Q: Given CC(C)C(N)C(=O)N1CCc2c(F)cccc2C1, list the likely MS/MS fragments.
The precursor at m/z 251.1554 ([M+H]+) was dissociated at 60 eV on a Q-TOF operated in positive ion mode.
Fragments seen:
peak_mz | 72.0813 | 77.0392 | 103.0551 | 105.0706 | 109.0458 | 115.0551 | 117.0584 | 123.0615 | 130.0665 | 132.0814 | 133.0460 | 134.0404 | 135.0616 | 136.0560 | 137.0643 | 152.0874
Intensity | 0.548 | 0.114 | 0.329 | 0.213 | 0.317 | 0.481 | 1.000 | 0.426 | 0.071 | 0.249 | 0.387 | 0.114 | 0.284 | 0.084 | 0.161 | 0.206
Collision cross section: 159.3
